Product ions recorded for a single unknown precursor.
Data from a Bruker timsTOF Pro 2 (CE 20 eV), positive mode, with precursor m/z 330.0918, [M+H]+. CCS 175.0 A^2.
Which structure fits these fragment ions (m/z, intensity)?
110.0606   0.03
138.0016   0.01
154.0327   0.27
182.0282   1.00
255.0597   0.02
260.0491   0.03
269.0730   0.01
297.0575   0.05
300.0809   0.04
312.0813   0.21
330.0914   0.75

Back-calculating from [M+H]+, 330.0918 - 1.0073 yields a neutral mass of 329.0845 Da.
Of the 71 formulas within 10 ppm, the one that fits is C16H15N3O3S (+3.4 ppm, RDBE 11).
What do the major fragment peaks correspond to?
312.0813 C16H14N3O2S+, loss of water (H2O)
300.0809 C15H14N3O2S+, loss of formaldehyde (CH2O)
297.0575 C15H11N3O2S+, loss of CH5O
154.0327 C7H8NOS+, loss of C9H8N2O2
Formula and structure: C16H15N3O3S; COc1ccccc1-c1noc(-c2cnc(C3CCCO3)s2)n1
